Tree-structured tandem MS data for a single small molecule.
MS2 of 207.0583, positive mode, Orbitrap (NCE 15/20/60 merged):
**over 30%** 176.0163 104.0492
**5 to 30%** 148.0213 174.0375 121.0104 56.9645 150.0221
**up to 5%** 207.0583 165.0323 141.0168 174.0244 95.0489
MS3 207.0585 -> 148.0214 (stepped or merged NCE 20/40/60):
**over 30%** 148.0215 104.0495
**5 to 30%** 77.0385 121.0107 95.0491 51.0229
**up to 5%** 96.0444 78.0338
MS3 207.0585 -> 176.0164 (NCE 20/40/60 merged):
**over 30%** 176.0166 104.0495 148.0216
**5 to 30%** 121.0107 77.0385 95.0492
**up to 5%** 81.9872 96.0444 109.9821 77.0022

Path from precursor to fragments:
C10H11N2OS+ -(C2H5NO)-> C8H6NS+
C10H11N2OS+ -(CH5N)-> C9H6NOS+
Question: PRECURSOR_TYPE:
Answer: [M+H]+
Question: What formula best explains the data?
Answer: C10H10N2OS
Question: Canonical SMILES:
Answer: CNC(=O)c1sccc1-n1cccc1
